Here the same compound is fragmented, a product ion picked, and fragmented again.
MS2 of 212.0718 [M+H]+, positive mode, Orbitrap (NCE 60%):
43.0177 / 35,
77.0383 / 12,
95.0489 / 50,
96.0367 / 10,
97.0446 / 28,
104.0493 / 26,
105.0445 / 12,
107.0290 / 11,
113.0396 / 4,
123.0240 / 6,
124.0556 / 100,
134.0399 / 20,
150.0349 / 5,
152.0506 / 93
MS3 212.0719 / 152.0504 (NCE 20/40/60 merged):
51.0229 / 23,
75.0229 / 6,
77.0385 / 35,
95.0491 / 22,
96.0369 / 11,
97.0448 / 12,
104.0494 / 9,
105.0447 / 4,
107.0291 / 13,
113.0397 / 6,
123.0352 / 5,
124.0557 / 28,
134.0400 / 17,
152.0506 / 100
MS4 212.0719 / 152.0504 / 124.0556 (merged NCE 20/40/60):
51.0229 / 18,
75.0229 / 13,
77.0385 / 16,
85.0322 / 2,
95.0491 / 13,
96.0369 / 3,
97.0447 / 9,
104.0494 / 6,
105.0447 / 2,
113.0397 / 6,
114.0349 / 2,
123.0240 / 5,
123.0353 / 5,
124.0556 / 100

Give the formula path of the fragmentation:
C10H11FNO3+, minus C2H4O2 gives C8H7FNO+, minus CO gives C7H7FN+
Formula	C10H10FNO3
Smiles	CC(=O)N(C)c1c(F)cccc1C(=O)O
Name	3-fluoro-2-(N-methylacetamido)benzoic acid
